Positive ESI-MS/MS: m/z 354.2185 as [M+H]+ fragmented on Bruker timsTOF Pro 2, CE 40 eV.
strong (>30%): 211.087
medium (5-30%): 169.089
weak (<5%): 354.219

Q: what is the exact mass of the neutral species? 353.2103
If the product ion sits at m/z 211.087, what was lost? C8H17NO
What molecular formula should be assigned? C21H27N3O2
What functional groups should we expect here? methoxy, urea, benzene ring, pyridine, piperidine
In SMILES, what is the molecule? c1(CNC(=O)N2CCC(OC)C(C)(C)C2)ccc(-c2ccncc2)cc1
